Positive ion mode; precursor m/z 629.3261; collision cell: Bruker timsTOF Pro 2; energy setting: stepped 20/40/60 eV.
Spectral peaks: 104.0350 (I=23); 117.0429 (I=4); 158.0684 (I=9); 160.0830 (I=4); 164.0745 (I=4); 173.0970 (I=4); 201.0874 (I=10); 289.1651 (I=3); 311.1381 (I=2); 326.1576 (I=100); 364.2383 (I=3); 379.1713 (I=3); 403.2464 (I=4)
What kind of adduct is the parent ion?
[2M+Na]+
Q: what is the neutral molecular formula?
C15H21N5O2
Predicted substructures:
amide, pyrrolidine, imidazole, pyrazole
Give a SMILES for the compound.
Cc1nn(C)c(C)c1OCC(=O)N1CCCC1c1ncc[nH]1
Name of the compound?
1-[2-(1H-imidazol-2-yl)pyrrolidin-1-yl]-2-[(1,3,5-trimethyl-1H-pyrazol-4-yl)oxy]ethan-1-one
